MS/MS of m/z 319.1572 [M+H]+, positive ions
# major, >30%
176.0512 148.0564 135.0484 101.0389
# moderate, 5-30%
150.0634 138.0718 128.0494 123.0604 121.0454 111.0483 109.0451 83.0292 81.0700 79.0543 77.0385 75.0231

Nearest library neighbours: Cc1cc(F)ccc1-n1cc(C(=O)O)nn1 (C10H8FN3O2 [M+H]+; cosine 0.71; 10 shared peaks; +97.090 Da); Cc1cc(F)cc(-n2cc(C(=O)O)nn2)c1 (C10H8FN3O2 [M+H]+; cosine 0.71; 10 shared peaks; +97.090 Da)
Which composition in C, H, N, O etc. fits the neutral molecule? C16H19FN4O2
Please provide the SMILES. Cc1cc(F)cc(-n2cc(C(=O)NC3CCCOCC3)nn2)c1
State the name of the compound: 1-(3-fluoro-5-methylphenyl)-N-(oxepan-4-yl)-1H-1,2,3-triazole-4-carboxamide
MS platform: Bruker timsTOF Pro 2
CE: 60 eV
Collision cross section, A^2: 179.4
